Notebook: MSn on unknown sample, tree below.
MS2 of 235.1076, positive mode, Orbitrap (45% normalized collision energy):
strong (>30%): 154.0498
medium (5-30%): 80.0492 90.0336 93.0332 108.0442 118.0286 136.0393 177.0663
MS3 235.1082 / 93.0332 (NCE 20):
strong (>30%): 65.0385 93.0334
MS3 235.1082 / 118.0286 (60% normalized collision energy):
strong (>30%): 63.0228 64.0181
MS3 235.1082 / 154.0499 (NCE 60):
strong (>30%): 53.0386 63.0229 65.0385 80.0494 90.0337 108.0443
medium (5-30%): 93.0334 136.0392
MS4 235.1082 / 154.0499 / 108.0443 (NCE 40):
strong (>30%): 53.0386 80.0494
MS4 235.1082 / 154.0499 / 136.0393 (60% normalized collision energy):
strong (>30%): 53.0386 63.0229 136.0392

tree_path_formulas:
C12H15N2O3+, minus C5H11NO2 gives C7H4NO+
{"adduct": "[M+H-H2O]+", "formula": "C12H16N2O4", "smiles": "Cc1nc(C(=O)N(C)CC(C)O)ccc1C(=O)O"}
